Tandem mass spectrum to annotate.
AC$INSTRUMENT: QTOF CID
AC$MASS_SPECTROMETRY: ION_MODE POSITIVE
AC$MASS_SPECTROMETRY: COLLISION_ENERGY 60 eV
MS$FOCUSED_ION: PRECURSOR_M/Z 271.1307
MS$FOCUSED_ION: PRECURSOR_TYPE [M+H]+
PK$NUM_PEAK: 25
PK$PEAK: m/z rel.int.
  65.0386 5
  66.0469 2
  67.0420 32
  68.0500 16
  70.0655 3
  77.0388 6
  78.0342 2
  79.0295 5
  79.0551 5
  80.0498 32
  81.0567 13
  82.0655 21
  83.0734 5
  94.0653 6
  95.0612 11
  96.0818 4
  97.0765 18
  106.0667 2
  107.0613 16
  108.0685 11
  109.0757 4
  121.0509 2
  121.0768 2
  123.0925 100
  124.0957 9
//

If [M+H]+ is correct, the neutral compound is 271.1307 - 1.0073 = 270.1234 Da.
We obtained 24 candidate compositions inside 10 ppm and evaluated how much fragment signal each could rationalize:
C13H14N6O +1.9 ppm, 97%
C10H15FN6O2 -2.3 ppm, 97%
C13H22N2S2 +3.6 ppm, 97%
C11H19N4O2P -4.2 ppm, 97%
C12H18N2O5 +6.9 ppm, 97%
Equally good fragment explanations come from C13H14N6O and C13H22N2S2. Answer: C13H14N6O, with +1.9 ppm error and RDBE 10.
Top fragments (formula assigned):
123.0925 C7H11N2+, loss of C6H4N4O
108.0685 C6H8N2+, loss of C7H7N4O
107.0613 C6H7N2+, loss of C7H8N4O
97.0765 C5H9N2+, loss of C8H6N4O
95.0612 C5H7N2+, loss of C8H8N4O
94.0653 C6H8N+, loss of C7H7N5O
80.0498 C5H6N+, loss of C8H9N5O
Assign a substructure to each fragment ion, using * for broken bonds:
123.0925 *C(C)c1c(C)n[nH]c1C
97.0765 *c1c(C)n[nH]c1C
95.0612 *c1c(C)n[nH]c1C
The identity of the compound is Cc1n[nH]c(C)c1C(C)c1nc(-c2cnccn2)no1, formula C13H14N6O.
